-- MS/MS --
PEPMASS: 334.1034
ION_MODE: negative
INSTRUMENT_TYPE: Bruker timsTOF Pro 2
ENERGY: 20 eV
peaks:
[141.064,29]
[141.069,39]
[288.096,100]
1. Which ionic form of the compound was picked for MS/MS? [M+HCOO]-
2. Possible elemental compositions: C12H14F3N3O2 (+4.8 ppm), C14H21ClFNS (-5.3 ppm), C7H15ClF3N7 (+7.8 ppm); 32 CHNOPSFCl formulas within 10 ppm
3. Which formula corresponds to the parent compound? C12H14F3N3O2
4. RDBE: 6
5. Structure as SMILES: CC(C)NC(=O)CNC(=O)c1cccnc1C(F)(F)F
